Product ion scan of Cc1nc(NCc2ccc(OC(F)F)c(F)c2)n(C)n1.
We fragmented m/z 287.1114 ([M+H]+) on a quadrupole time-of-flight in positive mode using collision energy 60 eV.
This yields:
125.0402 999 C7H6FO+
77.0389 285 C6H5+
105.0339 155 C7H5O+
Ion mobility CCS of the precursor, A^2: 159.2
